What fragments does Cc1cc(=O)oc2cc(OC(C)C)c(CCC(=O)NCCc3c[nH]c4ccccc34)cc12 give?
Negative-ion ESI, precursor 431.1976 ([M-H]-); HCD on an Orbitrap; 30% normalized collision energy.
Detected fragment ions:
198.9926/3.5|201.0545/3.5 (C12H9O3-)|228.0649/100.0 (C13H10NO3-)|229.0487/37.5 (C13H9O4-)|246.0756/2.3 (C13H12NO4-)|389.1481/42.9 (C23H21N2O4-)|431.1951/11.6 (C26H27N2O4-)
